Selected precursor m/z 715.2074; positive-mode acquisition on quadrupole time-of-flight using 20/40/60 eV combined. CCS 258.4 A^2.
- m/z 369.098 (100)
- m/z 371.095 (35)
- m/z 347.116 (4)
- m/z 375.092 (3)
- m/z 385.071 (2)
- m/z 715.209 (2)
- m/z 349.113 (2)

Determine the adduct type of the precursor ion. [2M+Na]+. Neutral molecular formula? C18H19ClN2O3.
